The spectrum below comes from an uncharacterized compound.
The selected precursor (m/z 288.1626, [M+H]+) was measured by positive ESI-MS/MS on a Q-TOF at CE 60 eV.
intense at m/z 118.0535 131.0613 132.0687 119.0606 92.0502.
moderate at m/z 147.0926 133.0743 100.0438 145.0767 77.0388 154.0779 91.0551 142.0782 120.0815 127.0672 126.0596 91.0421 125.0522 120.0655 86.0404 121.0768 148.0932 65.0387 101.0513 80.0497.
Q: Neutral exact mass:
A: 287.1546
Q: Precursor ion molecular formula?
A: C15H19FN5+
Q: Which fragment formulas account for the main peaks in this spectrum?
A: 154.0779 C7H9FN3+; 147.0926 C9H11N2+; 145.0767 C9H9N2+; 131.0613 C8H7N2+; 92.0502 C6H6N+
Q: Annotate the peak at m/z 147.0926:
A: C9H11N2+
Q: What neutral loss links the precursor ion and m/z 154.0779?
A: C8H10N2
Q: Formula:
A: C15H18FN5
Q: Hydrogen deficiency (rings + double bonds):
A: 9
Q: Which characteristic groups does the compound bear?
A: aniline nitrogen; piperidine; pyrimidine; aryl fluoride
Q: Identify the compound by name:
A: 5-fluoro-2,4-dimethyl-6-[4-(pyrimidin-4-yl)piperidin-1-yl]pyrimidine
Q: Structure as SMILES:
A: Cc1nc(C)c(F)c(N2CCC(c3ccncn3)CC2)n1
